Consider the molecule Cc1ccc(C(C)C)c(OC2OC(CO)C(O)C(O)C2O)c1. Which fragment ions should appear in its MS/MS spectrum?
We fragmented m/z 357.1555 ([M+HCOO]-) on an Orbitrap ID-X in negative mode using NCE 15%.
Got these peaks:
minor: 311.148
moderate: 149.097 [C10H13O-]; 161.046 [C6H9O5-]; 357.153
major: 44.998 [CHO2-]
